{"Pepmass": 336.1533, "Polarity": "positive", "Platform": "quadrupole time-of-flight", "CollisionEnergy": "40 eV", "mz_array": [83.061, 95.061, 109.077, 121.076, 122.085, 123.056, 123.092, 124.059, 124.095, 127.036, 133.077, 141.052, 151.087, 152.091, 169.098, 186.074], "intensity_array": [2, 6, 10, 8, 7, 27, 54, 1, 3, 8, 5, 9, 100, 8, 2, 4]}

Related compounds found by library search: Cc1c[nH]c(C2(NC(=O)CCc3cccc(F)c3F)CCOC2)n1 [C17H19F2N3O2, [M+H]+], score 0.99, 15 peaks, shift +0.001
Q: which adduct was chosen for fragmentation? [M+H]+
Neutral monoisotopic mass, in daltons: 335.1445
Which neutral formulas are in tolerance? C15H24F2NO3P (-0.5 ppm), C14H20F3N3O3 (+1.0 ppm), C17H19F2N3O2 (+4.4 ppm); 44 CHNOPSFCl formulas within 10 ppm
Which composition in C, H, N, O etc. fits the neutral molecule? C17H19F2N3O2
Give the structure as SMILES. Cc1c[nH]c(C2(NC(=O)CCc3ccc(F)cc3F)CCOC2)n1
